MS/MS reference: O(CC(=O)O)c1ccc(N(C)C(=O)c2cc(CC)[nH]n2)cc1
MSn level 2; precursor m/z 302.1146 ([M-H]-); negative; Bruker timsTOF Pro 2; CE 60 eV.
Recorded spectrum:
65.014|3 = C3HN2-; 95.060|6 = C5H7N2-; 106.029|3 = C6H4NO-; 107.037|100;
120.045|3 = C7H6NO-; 122.049|3 = C6H6N2O-; 122.061|4 = C7H8NO-; 128.050|2;
131.037|25 = C8H5NO-; 132.044|14 = C8H6NO-; 134.024|9 = C7H4NO2-; 229.085|3
